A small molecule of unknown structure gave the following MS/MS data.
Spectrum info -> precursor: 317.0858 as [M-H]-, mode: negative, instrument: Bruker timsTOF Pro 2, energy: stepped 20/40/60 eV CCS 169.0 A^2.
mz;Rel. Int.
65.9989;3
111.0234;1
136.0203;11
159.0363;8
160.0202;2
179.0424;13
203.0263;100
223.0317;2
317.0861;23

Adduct [M-H]- -> M = 317.0858 + 1.0073 = 318.0931 Da
Elemental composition C15H12F2N4O2 (+0.8 ppm, RDBE 11), picked from 69 formulas within 10 ppm.
What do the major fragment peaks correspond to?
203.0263 C10H4FN2O2-, loss of C5H7FN2
179.0424 C9H5F2N2-, loss of C6H6N2O2
159.0363 C9H4FN2-, loss of C6H7FN2O2
Structure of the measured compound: 2-(1H-pyrazol-4-yl)ethyl 3-(2,6-difluorophenyl)-1H-pyrazole-4-carboxylate, C15H12F2N4O2, O=C(OCCc1cn[nH]c1)c1c[nH]nc1-c1c(F)cccc1F.
